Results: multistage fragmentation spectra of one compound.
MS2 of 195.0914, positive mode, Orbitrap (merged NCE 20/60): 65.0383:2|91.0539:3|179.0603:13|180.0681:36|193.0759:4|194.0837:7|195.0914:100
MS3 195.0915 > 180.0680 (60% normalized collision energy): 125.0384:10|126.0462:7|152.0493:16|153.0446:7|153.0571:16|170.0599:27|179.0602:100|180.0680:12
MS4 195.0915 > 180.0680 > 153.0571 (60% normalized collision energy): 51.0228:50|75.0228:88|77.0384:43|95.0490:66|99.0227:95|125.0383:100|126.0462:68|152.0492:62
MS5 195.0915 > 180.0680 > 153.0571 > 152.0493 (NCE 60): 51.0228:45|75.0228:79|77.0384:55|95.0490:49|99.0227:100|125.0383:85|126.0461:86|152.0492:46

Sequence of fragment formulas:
C13H11N2+ -(CH3)-> C12H8N2+ -(CHN)-> C11H7N+ -(H)-> C11H6N+
ADDUCT: [M]+
FORMULA: C13H11N2+
SMILES: C[n+]1c2ccccc2nc2ccccc21
NAME: 5-methylphenazin-5-ium
